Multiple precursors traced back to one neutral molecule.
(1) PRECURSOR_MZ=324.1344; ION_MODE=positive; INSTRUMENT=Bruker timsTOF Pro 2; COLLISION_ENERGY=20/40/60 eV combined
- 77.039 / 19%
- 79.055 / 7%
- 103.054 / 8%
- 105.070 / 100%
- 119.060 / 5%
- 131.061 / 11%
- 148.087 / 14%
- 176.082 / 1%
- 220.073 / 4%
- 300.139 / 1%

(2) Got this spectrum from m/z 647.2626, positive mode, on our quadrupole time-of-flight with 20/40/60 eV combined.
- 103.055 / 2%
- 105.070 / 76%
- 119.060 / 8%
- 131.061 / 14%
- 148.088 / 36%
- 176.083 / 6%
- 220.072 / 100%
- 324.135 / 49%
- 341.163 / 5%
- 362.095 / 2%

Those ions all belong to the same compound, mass 323.1271 from 324.1344 as [M+H]+, 323.1277 from 647.2626 as [2M+H]+.
1. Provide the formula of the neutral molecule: C18H17N3O3
2. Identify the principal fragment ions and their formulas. from the [M+H]+ precursor, 131.061 C8H7N2+, 105.070 C8H9+, 103.054 C8H7+, 79.055 C6H7+, 77.039 C6H5+
3. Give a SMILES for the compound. CC(NC(=O)Cn1c(-c2ccccc2)noc1=O)c1ccccc1
